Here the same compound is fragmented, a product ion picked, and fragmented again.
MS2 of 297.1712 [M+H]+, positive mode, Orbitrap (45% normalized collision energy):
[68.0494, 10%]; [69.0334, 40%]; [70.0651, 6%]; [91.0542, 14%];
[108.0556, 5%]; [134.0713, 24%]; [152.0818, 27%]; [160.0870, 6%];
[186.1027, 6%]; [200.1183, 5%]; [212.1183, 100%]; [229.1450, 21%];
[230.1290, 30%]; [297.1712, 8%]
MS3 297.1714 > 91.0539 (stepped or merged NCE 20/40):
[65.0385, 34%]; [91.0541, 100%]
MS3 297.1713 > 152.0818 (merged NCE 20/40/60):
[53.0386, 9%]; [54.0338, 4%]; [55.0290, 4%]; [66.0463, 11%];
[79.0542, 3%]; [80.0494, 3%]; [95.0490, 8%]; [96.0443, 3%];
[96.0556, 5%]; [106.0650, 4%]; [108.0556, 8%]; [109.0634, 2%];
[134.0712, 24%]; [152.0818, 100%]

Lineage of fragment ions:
C17H21N4O+ -(C10H14N4O)-> C7H7+
Elemental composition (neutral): C17H20N4O. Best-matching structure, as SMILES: O=C(NC1CCc2nnc(Cc3ccccc3)n2C1)C1CC1.
